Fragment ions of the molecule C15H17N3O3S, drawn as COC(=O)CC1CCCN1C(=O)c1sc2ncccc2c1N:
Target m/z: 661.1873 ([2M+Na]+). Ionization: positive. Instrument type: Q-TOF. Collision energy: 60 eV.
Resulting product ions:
{"mz": [95.058,128.070,144.103,342.089],
 "intensity": [5,9,100,4],
 "ion": ["","C6H10NO2+","C7H14NO2+","C15H17N3NaO3S+"]}
